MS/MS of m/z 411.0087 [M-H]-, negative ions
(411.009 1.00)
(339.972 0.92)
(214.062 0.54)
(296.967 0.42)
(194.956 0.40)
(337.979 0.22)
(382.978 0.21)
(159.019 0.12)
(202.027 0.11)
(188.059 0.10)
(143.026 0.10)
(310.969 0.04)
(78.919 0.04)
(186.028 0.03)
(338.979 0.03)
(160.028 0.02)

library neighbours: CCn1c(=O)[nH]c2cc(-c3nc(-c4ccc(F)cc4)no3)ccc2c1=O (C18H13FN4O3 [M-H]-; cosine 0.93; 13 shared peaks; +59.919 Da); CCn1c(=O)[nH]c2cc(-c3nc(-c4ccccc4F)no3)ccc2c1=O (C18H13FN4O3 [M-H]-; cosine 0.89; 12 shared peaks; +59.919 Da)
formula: C18H13BrN4O3
fragments: 382.978 C16H8BrN4O3-, 194.956 C7H4BrN2-, 188.059 C10H8N2O2-, 159.019 C8H3N2O2-, 143.026 C8H3N2O-
diagnostic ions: 78.919 = bromide
rdbe: 14
smiles: CCn1c(=O)[nH]c2cc(-c3nc(-c4ccc(Br)cc4)no3)ccc2c1=O
instrument: Bruker timsTOF Pro 2
collision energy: 40 eV
ccs: 192.9
